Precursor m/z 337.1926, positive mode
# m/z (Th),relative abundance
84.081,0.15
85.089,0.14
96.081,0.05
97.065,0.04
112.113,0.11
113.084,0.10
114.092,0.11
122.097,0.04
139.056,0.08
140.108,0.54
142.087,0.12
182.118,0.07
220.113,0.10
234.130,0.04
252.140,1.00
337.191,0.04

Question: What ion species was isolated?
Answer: [M+H]+
Question: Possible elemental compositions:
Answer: C18H25FN2O3 (+1.2 ppm), C12H26FN6O2P (+4.3 ppm), C14H21FN8O (+9.2 ppm), C13H23F3N6O (-9.6 ppm); 30 CHNOPSFCl formulas within 10 ppm
Question: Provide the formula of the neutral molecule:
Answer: C18H25FN2O3
Question: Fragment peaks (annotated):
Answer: 252.140 C14H19FNO2+, 140.108 C8H14NO+, 84.081 C5H10N+
Question: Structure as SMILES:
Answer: O=C(NC1CC1)C(O)C1CCN(CCOc2ccc(F)cc2)CC1
Question: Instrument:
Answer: Bruker timsTOF Pro 2
Question: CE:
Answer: 40 eV
Question: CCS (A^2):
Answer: 179.9
